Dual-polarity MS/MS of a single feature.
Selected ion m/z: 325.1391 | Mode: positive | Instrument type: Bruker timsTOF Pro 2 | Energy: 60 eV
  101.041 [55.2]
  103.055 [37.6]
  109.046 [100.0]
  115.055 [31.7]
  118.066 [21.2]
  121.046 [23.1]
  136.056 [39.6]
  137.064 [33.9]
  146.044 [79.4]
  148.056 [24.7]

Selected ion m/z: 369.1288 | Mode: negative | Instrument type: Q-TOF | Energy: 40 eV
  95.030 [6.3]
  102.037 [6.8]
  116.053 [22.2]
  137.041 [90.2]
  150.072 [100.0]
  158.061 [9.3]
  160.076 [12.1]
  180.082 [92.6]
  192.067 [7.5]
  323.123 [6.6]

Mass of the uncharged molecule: 324.1318 from 325.1391 as [M+H]+; 324.1306 from 369.1288 as [M+HCOO]-.
Which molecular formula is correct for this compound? C16H21FN2O2S. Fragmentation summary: from the [M+HCOO]- precursor, 160.076 C10H10NO-; 158.061 C10H8NO-; 150.072 C9H9FN-; 137.041 C8H6FO-; 116.053 C5H10NS-. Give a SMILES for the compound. C1CN(C(=O)NC2CCSCC2)CC(c2cccc(F)c2)O1.
